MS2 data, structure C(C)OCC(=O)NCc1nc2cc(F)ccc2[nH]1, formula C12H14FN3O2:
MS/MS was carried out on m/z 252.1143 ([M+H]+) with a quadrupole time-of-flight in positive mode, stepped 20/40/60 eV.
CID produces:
{"ms2": {"149.0518": [100, "C8H6FN2+"],"252.1150": [34, "C12H15FN3O2+"],"122.0409": 11,"178.0782": [9, "C9H9FN3+"],"95.0300": 8,"163.0675": 3}}
Ion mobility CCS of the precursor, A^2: 159.0
